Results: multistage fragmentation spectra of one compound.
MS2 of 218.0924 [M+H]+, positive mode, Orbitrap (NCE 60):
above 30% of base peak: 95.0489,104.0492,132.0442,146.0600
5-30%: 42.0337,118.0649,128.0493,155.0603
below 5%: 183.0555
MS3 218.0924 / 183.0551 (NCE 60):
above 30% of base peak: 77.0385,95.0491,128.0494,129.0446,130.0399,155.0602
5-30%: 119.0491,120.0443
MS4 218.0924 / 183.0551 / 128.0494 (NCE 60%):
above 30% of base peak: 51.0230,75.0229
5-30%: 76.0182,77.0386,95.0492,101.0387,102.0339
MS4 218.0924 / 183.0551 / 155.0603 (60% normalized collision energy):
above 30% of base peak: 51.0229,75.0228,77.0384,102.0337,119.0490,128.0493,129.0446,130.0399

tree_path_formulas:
C11H12N3O2+, minus H5NO gives C11H7N2O+, minus C2HNO gives C9H6N+
C11H12N3O2+, minus H5NO gives C11H7N2O+, minus CO gives C10H7N2+
- Anyone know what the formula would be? C11H11N3O2
- Compound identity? 1-methyl-4-(phenylamino)-1H-pyrazole-3-carboxylic acid
- Proposed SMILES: Cn1cc(Nc2ccccc2)c(C(=O)O)n1
